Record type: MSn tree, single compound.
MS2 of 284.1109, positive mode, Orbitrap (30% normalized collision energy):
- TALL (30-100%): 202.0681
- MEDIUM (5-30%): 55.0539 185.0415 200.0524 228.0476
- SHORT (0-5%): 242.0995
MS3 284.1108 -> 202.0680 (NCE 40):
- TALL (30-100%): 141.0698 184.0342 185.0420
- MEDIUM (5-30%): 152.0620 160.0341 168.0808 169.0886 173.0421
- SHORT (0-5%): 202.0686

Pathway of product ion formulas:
C17H18NOS+ -(C5H6O)-> C12H12NS+
Question: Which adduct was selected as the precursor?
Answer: [M+H-H2O]+
Question: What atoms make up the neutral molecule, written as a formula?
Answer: C17H19NO2S
Question: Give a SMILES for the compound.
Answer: O=C(CC1CC1)NCC(O)c1ccc(-c2cccs2)cc1
